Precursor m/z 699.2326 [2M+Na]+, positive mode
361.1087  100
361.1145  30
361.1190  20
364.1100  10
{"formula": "C18H18N4OS", "instrument": "Bruker timsTOF Pro 2", "collision_energy": "20/40 eV combined", "ccs": "255.2"}
